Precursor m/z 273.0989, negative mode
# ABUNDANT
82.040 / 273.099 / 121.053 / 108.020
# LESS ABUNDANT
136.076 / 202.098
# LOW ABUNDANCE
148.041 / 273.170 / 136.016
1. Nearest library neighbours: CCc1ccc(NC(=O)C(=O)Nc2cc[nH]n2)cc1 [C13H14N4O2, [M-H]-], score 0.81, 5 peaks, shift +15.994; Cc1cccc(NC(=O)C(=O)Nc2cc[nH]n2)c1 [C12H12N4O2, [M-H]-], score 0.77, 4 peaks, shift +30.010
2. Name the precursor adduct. [M-H]-
3. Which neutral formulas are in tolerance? C13H14N4O3 (-1.5 ppm), C6H19FN6OS2 (+5.8 ppm), C9H18N6S2 (+10.0 ppm); 27 CHNOPSFCl formulas within 10 ppm
4. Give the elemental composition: C13H14N4O3
5. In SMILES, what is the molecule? COc1ccc(C)cc1NC(=O)C(=O)Nc1cc[nH]n1
6. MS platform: Bruker timsTOF Pro 2
7. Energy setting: 20/40/60 eV combined
8. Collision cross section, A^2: 175.5
